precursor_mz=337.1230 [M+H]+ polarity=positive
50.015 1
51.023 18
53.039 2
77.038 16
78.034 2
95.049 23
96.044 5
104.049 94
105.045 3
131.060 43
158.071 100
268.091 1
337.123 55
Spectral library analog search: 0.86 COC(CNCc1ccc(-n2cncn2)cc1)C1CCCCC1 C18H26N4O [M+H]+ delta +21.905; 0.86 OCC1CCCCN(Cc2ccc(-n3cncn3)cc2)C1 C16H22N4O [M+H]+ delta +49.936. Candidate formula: C17H16N6S. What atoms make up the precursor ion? C17H17N6S+. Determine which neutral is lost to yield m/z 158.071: C8H9N3S. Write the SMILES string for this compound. CCc1cc2c(NCc3ccc(-n4cncn4)cc3)ncnc2s1. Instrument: Orbitrap ID-X, MSn scans merged into one pseudo-MS2. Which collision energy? merged NCE 20/40/45/60.
